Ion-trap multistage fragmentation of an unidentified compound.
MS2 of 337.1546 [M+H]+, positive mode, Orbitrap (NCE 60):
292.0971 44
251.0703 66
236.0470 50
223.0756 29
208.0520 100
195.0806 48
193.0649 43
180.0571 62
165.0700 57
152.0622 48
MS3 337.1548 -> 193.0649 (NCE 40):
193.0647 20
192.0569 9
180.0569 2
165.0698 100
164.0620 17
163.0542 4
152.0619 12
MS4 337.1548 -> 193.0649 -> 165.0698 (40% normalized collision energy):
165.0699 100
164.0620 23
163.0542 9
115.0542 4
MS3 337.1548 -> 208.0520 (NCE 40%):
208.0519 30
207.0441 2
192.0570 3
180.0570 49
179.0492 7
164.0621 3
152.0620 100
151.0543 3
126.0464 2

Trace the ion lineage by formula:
C20H21N2O3+ -(C6H12N2O2)-> C14H9O+ -(CO)-> C13H9+
C20H21N2O3+ -(C6H13N2O)-> C14H8O2+
What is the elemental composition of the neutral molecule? C20H20N2O3. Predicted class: Carbonyl compounds. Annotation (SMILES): COc1ccc2occ(C(=O)c3ccc(N=C(C)N(C)C)cc3)c2c1.
